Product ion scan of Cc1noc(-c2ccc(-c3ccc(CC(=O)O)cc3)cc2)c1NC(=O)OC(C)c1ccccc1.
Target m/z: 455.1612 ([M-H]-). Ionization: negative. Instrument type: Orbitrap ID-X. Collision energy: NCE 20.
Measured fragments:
Tall: m/z 289.0973 / 333.0869
Medium: m/z 121.0655 / 220.0761 / 246.0917 / 261.1024 / 264.0659 / 265.0735 / 288.0895 / 294.0762 / 306.0763 / 455.1605
Short: m/z 65.9981 / 262.0862 / 274.0742 / 309.0637
